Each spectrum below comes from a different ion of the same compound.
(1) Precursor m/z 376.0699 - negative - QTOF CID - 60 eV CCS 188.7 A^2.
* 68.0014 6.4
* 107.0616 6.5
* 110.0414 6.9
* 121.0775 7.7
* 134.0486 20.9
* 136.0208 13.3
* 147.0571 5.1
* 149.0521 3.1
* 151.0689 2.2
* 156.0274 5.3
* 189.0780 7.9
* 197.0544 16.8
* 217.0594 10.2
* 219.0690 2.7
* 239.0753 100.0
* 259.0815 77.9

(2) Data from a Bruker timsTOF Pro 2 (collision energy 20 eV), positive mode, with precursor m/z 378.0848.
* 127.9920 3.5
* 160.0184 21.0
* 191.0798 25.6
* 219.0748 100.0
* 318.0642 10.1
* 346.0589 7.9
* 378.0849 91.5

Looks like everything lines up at 377.0772 from 376.0699 as [M-H]-; 377.0775 from 378.0848 as [M+H]+ neutral.
formula	C13H14F3N5O3S
fragments	from the [M+H]+ precursor, 346.0589 C12H11F3N5O2S+; 318.0642 C11H11F3N5OS+; 219.0748 C9H10F3N2O+; 191.0798 C8H10F3N2+
smiles	COC(=O)c1nsc(NC(=O)Cc2c(C)nn(CC(F)(F)F)c2C)n1
name	methyl 5-{2-[3,5-dimethyl-1-(2,2,2-trifluoroethyl)-1H-pyrazol-4-yl]acetamido}-1,2,4-thiadiazole-3-carboxylate
